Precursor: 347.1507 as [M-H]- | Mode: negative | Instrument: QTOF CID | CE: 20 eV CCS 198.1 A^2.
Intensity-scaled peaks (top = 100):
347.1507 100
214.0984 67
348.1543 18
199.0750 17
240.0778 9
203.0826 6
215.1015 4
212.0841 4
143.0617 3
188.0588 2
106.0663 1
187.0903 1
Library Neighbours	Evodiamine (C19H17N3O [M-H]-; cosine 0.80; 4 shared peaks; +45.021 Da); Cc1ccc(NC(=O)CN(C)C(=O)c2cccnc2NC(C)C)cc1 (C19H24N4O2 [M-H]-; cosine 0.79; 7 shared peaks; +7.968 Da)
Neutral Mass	348.1586
Formula	C20H20N4O2
Fragments	240.0778 C13H10N3O2-, 214.0984 C12H12N3O-, 212.0841 C12H10N3O-, 203.0826 C11H11N2O2-, 143.0617 C9H7N2-
Smiles	Cc1ccc(NC(=O)CN(C)C(=O)c2cccc(-n3cccn3)c2)cc1
